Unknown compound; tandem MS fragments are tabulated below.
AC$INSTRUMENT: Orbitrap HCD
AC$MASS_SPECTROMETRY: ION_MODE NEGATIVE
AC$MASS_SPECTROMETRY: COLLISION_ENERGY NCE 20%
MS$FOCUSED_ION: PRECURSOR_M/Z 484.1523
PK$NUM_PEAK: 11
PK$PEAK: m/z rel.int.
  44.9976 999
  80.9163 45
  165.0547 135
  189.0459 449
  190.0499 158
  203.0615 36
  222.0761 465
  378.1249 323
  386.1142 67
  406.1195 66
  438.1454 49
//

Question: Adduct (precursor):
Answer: [M+HCOO]-
Question: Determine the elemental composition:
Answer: C23H22FN3O5
Question: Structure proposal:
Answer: COc1cc(C(C)=O)ccc1OCC(=O)NCCn1nc(-c2ccc(F)cc2)ccc1=O
